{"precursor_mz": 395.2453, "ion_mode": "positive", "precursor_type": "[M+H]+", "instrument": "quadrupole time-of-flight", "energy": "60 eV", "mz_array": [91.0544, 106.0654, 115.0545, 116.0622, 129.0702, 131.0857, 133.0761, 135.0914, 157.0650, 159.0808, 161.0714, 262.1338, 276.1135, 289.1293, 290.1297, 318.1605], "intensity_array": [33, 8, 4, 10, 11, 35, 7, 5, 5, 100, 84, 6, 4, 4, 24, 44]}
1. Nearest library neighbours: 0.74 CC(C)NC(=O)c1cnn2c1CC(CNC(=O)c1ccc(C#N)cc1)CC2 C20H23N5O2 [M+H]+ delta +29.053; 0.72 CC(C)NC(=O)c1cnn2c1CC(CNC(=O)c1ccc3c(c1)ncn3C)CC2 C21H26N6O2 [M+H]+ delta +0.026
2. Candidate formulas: C23H30N4O2 (+2.9 ppm), C18H28F2N8 (-6.3 ppm), C16H27FN10O (+6.8 ppm); 46 CHNOPSFCl formulas within 10 ppm
3. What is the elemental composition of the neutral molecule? C23H30N4O2
4. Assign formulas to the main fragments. 318.1605 C20H20N3O+; 290.1297 C18H16N3O+; 161.0714 C9H9N2O+; 159.0808 C11H11O+; 131.0857 C10H11+; 129.0702 C10H9+; 116.0622 C9H8+; 91.0544 C7H7+
5. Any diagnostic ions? 91.0544 = benzyl/tropylium
6. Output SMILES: CC(C)NC(=O)c1cnn2c1CC(CNC(=O)c1ccc3c(c1)CCCC3)CC2
